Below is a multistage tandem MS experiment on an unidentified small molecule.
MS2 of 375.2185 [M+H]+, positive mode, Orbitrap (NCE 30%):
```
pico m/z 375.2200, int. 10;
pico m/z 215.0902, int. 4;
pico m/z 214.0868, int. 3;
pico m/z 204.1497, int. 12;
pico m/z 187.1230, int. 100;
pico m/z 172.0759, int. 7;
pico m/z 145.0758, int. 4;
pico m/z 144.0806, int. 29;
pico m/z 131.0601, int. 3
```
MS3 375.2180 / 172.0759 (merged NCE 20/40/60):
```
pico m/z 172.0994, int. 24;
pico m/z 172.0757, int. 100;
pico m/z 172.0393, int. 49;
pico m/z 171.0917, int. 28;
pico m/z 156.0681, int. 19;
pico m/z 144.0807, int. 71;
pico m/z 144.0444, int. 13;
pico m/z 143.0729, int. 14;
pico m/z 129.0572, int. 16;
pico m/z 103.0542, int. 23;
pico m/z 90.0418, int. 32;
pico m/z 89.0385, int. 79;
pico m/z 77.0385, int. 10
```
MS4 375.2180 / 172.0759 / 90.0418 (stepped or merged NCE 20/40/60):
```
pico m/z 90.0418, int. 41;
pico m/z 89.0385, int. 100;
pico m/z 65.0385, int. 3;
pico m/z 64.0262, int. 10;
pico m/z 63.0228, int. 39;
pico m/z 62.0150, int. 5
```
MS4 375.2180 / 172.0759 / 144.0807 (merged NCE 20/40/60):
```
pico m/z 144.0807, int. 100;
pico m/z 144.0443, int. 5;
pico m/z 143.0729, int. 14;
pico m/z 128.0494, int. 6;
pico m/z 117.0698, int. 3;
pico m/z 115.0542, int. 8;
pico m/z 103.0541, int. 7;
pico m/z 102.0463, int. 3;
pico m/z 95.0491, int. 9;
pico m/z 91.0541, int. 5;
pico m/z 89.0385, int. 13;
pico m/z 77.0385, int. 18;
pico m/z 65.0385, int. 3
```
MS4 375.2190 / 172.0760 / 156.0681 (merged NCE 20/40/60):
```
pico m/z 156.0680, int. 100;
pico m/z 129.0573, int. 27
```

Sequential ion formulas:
C23H27N4O+, minus C12H17N3 gives C11H10NO+, minus CO gives C10H10N+
Empirical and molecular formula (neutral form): C23H26N4O
What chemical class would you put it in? Organoheterocyclic compounds > Indoles and derivatives
Best-matching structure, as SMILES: CC(C)CC(NC(=O)Cc1cn(C)c2ccccc12)c1nc2ccccc2[nH]1
